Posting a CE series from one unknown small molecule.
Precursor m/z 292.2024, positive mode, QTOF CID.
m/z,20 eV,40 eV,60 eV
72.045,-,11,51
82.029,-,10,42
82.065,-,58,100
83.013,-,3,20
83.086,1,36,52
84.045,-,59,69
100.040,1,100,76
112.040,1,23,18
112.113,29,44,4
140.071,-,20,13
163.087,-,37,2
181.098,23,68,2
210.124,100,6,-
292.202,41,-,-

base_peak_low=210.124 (C10H16N3O2+); base_peak_high=82.065 (C5H8N+)
1. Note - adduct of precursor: [M+H]+
2. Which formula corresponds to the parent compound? C16H25N3O2
3. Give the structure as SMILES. CCC(CC#N)NC(=O)C1CC(=O)N(C2CCCCC2)C1
4. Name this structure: N-(1-cyanobutan-2-yl)-1-cyclohexyl-5-oxopyrrolidine-3-carboxamide
